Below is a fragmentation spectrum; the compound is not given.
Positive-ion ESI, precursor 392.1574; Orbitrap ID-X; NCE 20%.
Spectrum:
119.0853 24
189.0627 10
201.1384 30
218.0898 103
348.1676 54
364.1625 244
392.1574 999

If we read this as [M+H]+, the neutral should be 392.1574 - 1.0073 = 391.1501 Da.
Of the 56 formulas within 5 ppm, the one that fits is C20H20F3N3O2 (-1.6 ppm, RDBE 11).
Reading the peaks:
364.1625 C19H21F3N3O+, loss of carbon monoxide (CO)
348.1676 C19H21F3N3+, loss of CO2
218.0898 C9H11F3N3+, loss of C11H10O2
Parts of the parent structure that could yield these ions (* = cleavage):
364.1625 *CN(CCN(*)c1ccnc(C(F)(F)F)c1)C(=O)C(CC)c1ccccc1
Result: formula C20H20F3N3O2, SMILES n1ccc(N2CCN(C(=O)C(CC)c3ccccc3)CC2=O)cc1C(F)(F)F
